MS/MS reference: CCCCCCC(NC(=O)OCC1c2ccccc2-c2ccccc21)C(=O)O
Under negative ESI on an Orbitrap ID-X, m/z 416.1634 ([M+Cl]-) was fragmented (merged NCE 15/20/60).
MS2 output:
41.9979 = 12.7
110.0967 = 12.6
141.0912 = 4.9
158.1176 = 100.0
184.0969 = 45.3
